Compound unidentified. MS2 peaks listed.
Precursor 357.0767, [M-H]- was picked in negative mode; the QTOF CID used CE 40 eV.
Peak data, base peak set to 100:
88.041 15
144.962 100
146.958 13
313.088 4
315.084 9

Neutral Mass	358.0851
Precursor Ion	C16H19Cl2N2O3-
Fragments	313.088 C15H19Cl2N2O-, 144.962 C6H3Cl2-, 88.041 C3H6NO2-
Neutral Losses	CO2 (carbon dioxide) to 313.088
Formula	C16H20Cl2N2O3
Rdbe	7
Groups	carboxylic acid; amide; tertiary amine; benzene ring; aryl chloride
Name	2-{[1-(3,4-dichlorobenzoyl)azepan-4-yl](methyl)amino}acetic acid
Smiles	CN(CC(=O)O)C1CCCN(C(=O)c2ccc(Cl)c(Cl)c2)CC1
